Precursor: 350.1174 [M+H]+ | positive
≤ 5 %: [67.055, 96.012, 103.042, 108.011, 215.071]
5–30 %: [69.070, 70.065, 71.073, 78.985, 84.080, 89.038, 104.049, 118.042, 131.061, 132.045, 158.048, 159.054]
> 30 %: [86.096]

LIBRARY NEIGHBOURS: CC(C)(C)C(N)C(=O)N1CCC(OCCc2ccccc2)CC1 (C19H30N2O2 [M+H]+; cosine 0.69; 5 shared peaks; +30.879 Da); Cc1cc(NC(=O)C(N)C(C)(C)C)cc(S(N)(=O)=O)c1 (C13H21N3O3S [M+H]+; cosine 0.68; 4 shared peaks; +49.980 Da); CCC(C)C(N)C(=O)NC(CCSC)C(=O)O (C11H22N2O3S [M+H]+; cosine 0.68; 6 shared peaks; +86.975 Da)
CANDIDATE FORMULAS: C16H19N3O4S (+1.4 ppm), C9H13F6N7O (+4.4 ppm), C20H11N7 (+7.2 ppm); 84 CHNOPSFCl formulas within 10 ppm
FORMULA: C16H19N3O4S
FRAGMENTS: 159.054 C9H7N2O+, 86.096 C5H12N+, 84.080 C5H10N+, 78.985 CH3O2S+, 69.070 C5H9+
RDBE: 9
SMILES: CC(C)(C)C(NS(C)(=O)=O)c1nc(-c2cc3ccccc3o2)no1
NAME: N-{1-[3-(1-benzofuran-2-yl)-1,2,4-oxadiazol-5-yl]-2,2-dimethylpropyl}methanesulfonamide
INSTRUMENT: Bruker timsTOF Pro 2
COLLISION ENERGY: 60 eV
CCS: 180.3
